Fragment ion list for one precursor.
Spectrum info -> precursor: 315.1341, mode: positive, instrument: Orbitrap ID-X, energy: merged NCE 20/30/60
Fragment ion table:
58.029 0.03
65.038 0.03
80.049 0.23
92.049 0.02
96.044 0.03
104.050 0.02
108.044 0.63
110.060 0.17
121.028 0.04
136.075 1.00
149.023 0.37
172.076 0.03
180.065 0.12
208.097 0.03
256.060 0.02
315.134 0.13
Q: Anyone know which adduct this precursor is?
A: [M+H]+
Q: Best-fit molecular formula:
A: C17H18N2O4
Q: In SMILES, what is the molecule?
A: CCOc1ncccc1CN(C)C(=O)c1ccc2c(c1)OCO2
Q: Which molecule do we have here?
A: N-[(2-ETHOXYPYRIDIN-3-YL)METHYL]-N-METHYL-2H-1,3-BENZODIOXOLE-5-CARBOXAMIDE
